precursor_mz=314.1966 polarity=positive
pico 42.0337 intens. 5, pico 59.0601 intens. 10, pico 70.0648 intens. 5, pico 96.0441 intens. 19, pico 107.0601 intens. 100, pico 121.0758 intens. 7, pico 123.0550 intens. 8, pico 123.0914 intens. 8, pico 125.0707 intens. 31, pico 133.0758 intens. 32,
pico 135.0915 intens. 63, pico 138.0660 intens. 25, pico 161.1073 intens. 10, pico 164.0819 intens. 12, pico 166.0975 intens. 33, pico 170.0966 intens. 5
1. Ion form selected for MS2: [M+H]+
2. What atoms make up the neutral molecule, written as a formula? C17H23N5O
3. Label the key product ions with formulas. 166.0975 C8H12N3O+; 135.0915 C8H11N2+; 133.0758 C8H9N2+; 125.0707 C6H9N2O+; 107.0601 C6H7N2+
4. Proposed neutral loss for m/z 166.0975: C9H12N2
5. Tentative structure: CCOc1cc(N2CCCN(c3ccccn3)CC2)nc(C)n1
6. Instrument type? Orbitrap ID-X
7. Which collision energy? 60% (normalized)
